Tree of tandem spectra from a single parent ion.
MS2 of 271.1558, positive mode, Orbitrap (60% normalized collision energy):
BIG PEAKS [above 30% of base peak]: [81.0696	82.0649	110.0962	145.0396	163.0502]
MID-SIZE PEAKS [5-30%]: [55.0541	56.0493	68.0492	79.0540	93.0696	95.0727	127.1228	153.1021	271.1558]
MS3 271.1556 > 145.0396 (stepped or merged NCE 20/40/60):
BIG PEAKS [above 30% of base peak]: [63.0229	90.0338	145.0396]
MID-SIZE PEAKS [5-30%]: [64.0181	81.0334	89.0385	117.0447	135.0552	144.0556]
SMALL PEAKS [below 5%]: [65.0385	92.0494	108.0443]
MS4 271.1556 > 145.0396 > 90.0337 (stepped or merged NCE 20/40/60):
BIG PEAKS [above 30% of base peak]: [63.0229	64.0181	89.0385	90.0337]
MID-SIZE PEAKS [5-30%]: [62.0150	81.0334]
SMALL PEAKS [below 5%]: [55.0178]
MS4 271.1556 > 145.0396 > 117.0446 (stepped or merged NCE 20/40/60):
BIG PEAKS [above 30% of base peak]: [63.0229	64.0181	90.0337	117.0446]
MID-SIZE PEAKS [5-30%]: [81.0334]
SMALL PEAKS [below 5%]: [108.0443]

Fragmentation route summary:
C15H19N4O+ -(C7H14N2)-> C8H5N2O+ -(C2HNO)-> C6H4N+
C15H19N4O+ -(C7H14N2)-> C8H5N2O+ -(CO)-> C7H5N2+
{"adduct": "[M+H]+", "formula": "C15H18N4O", "class": "Organoheterocyclic compounds > Benzopyrazoles", "name": "Facinicline", "smiles": "O=C(NC1CN2CCC1CC2)c1n[nH]c2ccccc12"}
